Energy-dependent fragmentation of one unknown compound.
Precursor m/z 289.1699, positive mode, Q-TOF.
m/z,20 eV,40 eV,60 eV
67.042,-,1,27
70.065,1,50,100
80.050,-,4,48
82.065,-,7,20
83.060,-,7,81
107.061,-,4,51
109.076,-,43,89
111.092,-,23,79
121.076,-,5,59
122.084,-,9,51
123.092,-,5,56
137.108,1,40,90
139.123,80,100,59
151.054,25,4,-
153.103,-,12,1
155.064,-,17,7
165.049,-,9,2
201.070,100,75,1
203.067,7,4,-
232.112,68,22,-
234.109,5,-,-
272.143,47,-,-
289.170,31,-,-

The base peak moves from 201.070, C8H13N2O2S+, at the lowest energy to 70.065, C4H8N+, at the highest.
{"adduct": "[M+H]+", "formula": "C12H24N4O2S", "smiles": "CCc1nn(C)c(CC)c1S(=O)(=O)N(C)C(C)CN", "name": "N-(1-aminopropan-2-yl)-3,5-diethyl-N,1-dimethyl-1H-pyrazole-4-sulfonamide"}
